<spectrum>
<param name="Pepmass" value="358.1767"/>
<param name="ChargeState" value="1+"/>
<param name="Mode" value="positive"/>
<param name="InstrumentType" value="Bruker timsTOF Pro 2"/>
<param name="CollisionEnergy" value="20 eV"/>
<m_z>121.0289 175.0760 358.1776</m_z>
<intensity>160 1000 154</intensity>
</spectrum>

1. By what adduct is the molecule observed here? [M+H]+
2. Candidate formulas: C13H29Cl2N5O2 (-1.1 ppm), C19H23N3O4 (+1.6 ppm), C11H27N5O6S (+3.4 ppm); 55 CHNOPSFCl formulas within 10 ppm
3. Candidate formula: C19H23N3O4
4. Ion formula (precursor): C19H24N3O4+
5. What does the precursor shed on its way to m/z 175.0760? C8H13N3O2
6. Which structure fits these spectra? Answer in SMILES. Cn1cc(OC2COCC2NC(=O)c2ccc(OC3CCC3)cc2)cn1
